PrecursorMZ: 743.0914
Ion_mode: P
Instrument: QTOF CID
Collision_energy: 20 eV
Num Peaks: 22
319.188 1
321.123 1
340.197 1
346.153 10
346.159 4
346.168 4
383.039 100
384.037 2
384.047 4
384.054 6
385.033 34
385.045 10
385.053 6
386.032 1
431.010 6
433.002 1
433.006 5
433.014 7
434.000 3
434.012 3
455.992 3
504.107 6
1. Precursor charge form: [2M+Na]+
2. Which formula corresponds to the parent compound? C18H14ClFN2OS
3. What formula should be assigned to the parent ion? C36H28Cl2F2N4NaO2S2+
4. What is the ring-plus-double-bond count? 12
